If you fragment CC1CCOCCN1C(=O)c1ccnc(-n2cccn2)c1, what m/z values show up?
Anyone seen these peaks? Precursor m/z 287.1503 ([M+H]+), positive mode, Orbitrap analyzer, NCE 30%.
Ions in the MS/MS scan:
ions = {55.054: (57, "C4H7+"), 110.060: (86, "C6H8NO+"), 144.056: (118, "C8H6N3+"), 172.051: (862, "C9H6N3O+"), 190.061: 120, 215.093: (1000, "C11H11N4O+"), 233.104: (318, "C11H13N4O2+"), 248.084: 62, 287.150: (438, "C15H19N4O2+")}
